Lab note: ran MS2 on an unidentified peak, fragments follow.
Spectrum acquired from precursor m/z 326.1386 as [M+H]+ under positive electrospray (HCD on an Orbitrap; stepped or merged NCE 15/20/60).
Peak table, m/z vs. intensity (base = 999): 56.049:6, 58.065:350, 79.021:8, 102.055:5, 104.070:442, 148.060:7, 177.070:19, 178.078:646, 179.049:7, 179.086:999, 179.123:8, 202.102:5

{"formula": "C19H19NO4", "rdbe": "11", "class": "Benzenoids / Fluorenes", "groups": "carboxylic acid, carbamate, benzene ring", "smiles": "CC(C(=O)O)N(C)C(=O)OCC1c2ccccc2-c2ccccc21", "name": "Fmoc-N-Me-Ala-OH"}
